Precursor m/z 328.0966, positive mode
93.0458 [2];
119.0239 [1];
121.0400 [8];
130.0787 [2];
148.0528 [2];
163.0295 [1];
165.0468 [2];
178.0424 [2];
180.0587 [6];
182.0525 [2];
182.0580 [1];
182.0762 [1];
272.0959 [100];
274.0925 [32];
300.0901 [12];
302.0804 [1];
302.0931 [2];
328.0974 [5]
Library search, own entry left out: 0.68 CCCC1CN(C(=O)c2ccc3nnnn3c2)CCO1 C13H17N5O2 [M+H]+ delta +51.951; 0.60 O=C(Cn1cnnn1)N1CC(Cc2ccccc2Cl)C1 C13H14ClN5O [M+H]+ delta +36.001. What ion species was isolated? [M+H]+. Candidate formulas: C16H14ClN5O (+1.9 ppm), C11H19F2N3O2S2 (+2.0 ppm), C18H14FNO4 (-4.2 ppm), C19H12F3NO (+6.8 ppm); 66 CHNOPSFCl formulas within 10 ppm. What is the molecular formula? C16H14ClN5O. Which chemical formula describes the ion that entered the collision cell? C16H15ClN5O+. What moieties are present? amide; benzene ring; pyridine; pyrrolidine; aryl chloride. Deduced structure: O=C(c1ccc2nnnn2c1)N1CCC(c2cccc(Cl)c2)C1. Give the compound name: 3-(3-chlorophenyl)-1-{[1,2,3,4]tetrazolo[1,5-a]pyridine-6-carbonyl}pyrrolidine. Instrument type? Bruker timsTOF Pro 2. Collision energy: 20 eV. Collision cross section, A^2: 179.7.
